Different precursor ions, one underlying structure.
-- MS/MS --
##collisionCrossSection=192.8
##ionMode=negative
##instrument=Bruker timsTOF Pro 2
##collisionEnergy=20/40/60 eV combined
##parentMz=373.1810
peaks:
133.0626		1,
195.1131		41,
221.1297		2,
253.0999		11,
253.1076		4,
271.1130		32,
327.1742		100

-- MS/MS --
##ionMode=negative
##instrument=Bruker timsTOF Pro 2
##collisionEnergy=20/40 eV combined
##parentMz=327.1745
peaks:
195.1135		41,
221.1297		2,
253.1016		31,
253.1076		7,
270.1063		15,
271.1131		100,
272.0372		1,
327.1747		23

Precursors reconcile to 328.1828 from 373.1810 as [M+HCOO]-; 328.1818 from 327.1745 as [M-H]-.
Question: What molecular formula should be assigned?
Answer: C16H28N2O3S
Question: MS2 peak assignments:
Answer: from the [M-H]- precursor, 271.1131 C12H19N2O3S-; 270.1063 C12H18N2O3S-; 253.1016 C12H17N2O2S-; 195.1135 C10H15N2O2-
Question: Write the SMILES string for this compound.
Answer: CC(C)(C)S(=O)CCNC(=O)C1CCCN(C(=O)C2CC2)C1
